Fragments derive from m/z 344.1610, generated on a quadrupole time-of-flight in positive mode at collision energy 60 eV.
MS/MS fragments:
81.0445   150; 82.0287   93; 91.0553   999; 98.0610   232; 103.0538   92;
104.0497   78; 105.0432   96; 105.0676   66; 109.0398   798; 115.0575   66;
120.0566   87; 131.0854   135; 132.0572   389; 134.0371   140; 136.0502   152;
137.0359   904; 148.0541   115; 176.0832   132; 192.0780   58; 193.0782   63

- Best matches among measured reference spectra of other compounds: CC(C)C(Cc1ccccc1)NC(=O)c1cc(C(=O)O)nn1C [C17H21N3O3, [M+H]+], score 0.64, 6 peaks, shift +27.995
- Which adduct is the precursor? [M+H]+
- Give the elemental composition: C18H21N3O4
- Formula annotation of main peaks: 137.0359 C6H5N2O2+, 109.0398 C5H5N2O+, 91.0553 C7H7+
- Which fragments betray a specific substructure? 91.0553 = benzyl/tropylium
- What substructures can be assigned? carboxylic acid; amide; benzene ring; morpholine; pyrazole
- Structure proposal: Cn1ncc(C(=O)O)c1C(=O)N1CCOC(CCc2ccccc2)C1
